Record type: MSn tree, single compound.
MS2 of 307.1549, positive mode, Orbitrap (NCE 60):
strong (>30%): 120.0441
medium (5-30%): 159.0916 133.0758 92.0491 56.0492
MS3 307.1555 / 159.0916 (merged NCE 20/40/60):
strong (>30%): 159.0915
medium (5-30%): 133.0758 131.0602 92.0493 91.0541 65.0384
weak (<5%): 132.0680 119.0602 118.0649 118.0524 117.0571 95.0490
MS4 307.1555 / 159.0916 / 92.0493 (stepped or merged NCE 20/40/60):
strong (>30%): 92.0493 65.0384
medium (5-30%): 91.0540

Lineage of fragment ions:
C18H19N4O+, minus C8H8N2O gives C10H11N2+, minus C4H5N gives C6H6N+
Q: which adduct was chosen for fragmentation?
[M+H]+
Elemental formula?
C18H18N4O
Give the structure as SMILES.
Cc1nc2ccccc2n1C1CN(C(=O)Cc2cccnc2)C1
